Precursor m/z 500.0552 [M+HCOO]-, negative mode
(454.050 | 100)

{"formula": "C18H17BrF3N5O", "fragments": "454.050 C18H16BrF3N5O-", "neutral_losses": "CH2O2 (formic acid from the adduct) to 454.050", "rdbe": "11", "groups": "benzene ring; trifluoromethyl; aryl bromide", "smiles": "FC(F)(F)c1nnc2ccc(NCC3(c4cccc(Br)c4)CCOCC3)nn12", "instrument": "Orbitrap ID-X", "collision_energy": "NCE 15%"}
